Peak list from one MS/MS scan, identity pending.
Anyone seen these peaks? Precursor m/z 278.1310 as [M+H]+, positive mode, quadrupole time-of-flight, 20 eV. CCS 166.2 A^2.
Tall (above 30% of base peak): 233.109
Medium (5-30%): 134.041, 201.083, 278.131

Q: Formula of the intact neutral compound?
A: C14H16FN3O2
Q: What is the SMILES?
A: COC1CC(C(N)=O)N(Cc2ccc(F)c(C#N)c2)C1
